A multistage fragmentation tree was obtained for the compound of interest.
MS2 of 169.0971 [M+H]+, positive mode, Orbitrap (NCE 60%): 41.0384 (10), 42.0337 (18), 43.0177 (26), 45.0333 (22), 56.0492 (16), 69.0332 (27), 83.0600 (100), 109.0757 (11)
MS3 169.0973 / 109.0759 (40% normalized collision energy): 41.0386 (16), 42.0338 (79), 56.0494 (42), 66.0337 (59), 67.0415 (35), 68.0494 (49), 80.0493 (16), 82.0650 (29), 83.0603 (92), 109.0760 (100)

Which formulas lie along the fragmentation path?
C8H13N2O2+, minus C2H4O2 gives C6H9N2+
1. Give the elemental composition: C8H12N2O2
2. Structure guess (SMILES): Cc1ccn(CC(C)C(=O)O)n1
3. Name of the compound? 2-Methyl-3-(3-methyl-pyrazol-1-yl)-propionic acid
